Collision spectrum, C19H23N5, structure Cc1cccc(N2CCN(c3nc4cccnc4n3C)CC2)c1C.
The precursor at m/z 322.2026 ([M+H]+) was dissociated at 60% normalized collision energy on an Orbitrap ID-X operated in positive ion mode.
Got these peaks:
55.0539=0.05
105.0694=0.05
116.0491=1.00
117.0569=0.04
118.0648=0.03
132.0804=0.20
133.0882=0.28
134.0710=0.13
146.0961=0.03
148.0867=0.07
148.1118=0.14
149.0820=0.04
157.0884=0.03
161.0818=0.05
172.1120=0.09
173.0821=0.05
174.1277=0.04
175.0977=0.91
199.1229=0.14
201.1134=0.12
